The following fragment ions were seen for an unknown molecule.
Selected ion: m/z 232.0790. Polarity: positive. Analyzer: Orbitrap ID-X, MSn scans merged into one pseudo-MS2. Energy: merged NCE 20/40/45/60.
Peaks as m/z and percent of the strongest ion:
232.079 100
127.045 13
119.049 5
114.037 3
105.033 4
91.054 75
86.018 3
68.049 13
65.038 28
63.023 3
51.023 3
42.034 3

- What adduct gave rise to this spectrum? [M]+
- Based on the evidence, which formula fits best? C13H14NOS+
- Which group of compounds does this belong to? Carbonyl compounds
- Annotated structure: Cc1sc[n+](CC(=O)c2ccccc2)c1C
- Annotated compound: Alagebrium
